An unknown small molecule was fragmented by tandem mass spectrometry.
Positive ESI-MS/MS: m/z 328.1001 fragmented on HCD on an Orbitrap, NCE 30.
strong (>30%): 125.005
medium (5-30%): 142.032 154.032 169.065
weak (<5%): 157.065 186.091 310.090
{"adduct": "[M+H]+", "formula": "C18H17NO3S", "smiles": "Cc1csc(C(=O)N2CCC3(CC2)OC(=O)c2ccccc23)c1"}
